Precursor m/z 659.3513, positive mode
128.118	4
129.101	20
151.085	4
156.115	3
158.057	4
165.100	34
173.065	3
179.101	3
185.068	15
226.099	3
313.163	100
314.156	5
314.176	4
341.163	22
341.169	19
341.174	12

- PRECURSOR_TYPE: [2M+Na]+
- Composition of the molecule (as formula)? C15H22N6O2
- Structure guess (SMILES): CNCC(O)CN(C)C(=O)Cn1nnc(-c2ccc(C)cc2)n1
- Instrument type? Bruker timsTOF Pro 2
- Which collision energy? 40 eV
- CCS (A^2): 248.5
